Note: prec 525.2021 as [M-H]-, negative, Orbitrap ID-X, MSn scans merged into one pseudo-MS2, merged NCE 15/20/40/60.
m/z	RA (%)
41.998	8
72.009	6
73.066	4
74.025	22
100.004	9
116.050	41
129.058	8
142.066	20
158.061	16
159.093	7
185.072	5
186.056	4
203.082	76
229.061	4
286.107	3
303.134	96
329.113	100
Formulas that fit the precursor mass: C31H30N2O6 (-1.9 ppm), C22H39ClN2O8S (-4.2 ppm), C23H39FO8S2 (+4.4 ppm), C26H39ClF4S2 (-4.6 ppm), C17H32F2N10O3S2 (+4.8 ppm); 204 CHNOPSFCl formulas within 5 ppm
Elemental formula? C31H30N2O6
MS2 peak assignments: 329.113 C17H17N2O5-; 303.134 C16H19N2O4-; 203.082 C11H11N2O2-; 158.061 C10H8NO-; 142.066 C10H8N-; 116.050 C8H6N-; 100.004 C3H2NO3-; 74.025 C2H4NO2-
Class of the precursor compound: Fluorenes
Which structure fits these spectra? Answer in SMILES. CC(C)(C)OC(=O)n1cc(CC(NC(=O)OCC2c3ccccc3-c3ccccc32)C(=O)O)c2ccccc21
Proper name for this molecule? Fmoc-D-Trp(Boc)-OH
